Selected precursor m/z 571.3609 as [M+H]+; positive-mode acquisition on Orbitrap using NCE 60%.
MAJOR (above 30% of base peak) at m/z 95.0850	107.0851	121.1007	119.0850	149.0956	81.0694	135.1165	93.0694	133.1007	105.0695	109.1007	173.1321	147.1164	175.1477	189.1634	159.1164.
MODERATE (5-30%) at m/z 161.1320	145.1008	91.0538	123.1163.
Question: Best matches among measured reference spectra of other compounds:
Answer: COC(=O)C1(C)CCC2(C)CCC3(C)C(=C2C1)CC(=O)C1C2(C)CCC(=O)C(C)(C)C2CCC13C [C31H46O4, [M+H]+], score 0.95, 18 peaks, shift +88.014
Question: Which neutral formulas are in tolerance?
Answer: C23H52ClN8O4P (-0.3 ppm), C30H51F5O2S (+1.1 ppm), C34H50O7 (-3.6 ppm); 94 CHNOPSFCl formulas within 5 ppm
Question: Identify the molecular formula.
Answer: C34H50O7
Question: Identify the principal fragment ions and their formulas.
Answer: 149.0956 C10H13O+, 121.1007 C9H13+, 119.0850 C9H11+, 107.0851 C8H11+, 95.0850 C7H11+
Question: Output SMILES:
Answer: CC1(C(=O)O)CCC2(C)CCC3(C)C(=CC(=O)C4C5(C)CCC(OC(=O)CCC(=O)O)C(C)(C)C5CCC43C)C2C1
Question: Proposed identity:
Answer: carbenoxolone
